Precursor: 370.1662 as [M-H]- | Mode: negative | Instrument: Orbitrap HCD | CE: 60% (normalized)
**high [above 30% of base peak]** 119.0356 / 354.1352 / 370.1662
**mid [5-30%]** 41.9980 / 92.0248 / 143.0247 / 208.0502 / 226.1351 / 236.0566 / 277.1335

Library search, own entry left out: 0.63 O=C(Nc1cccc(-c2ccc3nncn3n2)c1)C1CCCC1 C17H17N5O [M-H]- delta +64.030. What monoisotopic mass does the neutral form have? 371.1746. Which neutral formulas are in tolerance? C14H25N7O3S (-1.3 ppm), C11H23F2N7O5 (+1.6 ppm), C22H21N5O (-3.1 ppm), C14H23ClFN9 (-3.8 ppm); 28 CHNOPSFCl formulas within 5 ppm. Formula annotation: C22H21N5O. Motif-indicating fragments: 41.9980 = cyanate. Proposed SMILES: CC(C)(C)c1ccc(C(=O)Nc2cccc(-c3ccc4nncn4n3)c2)cc1.
